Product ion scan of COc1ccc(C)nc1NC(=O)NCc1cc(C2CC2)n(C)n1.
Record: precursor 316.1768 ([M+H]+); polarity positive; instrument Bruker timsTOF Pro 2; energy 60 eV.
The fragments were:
# mz, Height, Ion
65.039, 6, 
67.055, 2, 
77.039, 6, C6H5+
79.042, 2, C5H5N+
82.066, 2, C5H8N+
91.055, 11, 
92.050, 100, C6H6N+
94.053, 11, C5H6N2+
94.066, 6, C6H8N+
96.069, 3, C5H8N2+
107.037, 3, 
119.060, 2, C7H7N2+
121.040, 3, C6H5N2O+
122.048, 13, 
122.060, 4, C7H8NO+
124.063, 24, 
135.092, 76, C8H11N2+
139.087, 3, C7H11N2O+
150.043, 43, 
165.066, 21, C8H9N2O2+
